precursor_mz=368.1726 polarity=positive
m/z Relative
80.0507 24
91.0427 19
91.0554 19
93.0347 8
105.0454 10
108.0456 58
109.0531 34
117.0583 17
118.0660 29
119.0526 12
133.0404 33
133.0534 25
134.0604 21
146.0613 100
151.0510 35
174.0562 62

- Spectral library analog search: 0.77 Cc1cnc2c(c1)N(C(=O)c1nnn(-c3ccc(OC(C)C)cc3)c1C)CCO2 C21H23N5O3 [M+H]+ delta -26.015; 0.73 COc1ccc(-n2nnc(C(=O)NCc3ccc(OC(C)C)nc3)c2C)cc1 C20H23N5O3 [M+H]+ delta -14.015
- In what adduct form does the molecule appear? [M+H]+
- What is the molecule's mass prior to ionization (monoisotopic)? 367.1644
- Candidate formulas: C16H22FN5O4 (-0.7 ppm), C19H21N5O3 (+2.4 ppm), C15H26FNO8 (+2.9 ppm), C17H18FN9 (-4.3 ppm), C14H27FN3O5P (-5.2 ppm); 56 CHNOPSFCl formulas within 10 ppm
- What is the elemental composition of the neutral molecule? C19H21N5O3
- Fragment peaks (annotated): 151.0510 C7H7N2O2+, 133.0404 C7H5N2O+, 109.0531 C4H5N4+, 108.0456 C6H6NO+, 105.0454 C6H5N2+, 91.0554 C7H7+, 91.0427 C6H5N+, 80.0507 C5H6N+
- Total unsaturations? 12
- Detected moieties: amide; benzene ring; pyridine
- Molecular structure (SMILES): n1nn(-c2ccc(OC(C)C)cc2)c(C)c1C(=O)NCc1ccc(O)nc1
- Instrument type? Bruker timsTOF Pro 2
- Energy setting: 60 eV
- Collision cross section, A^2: 209.6
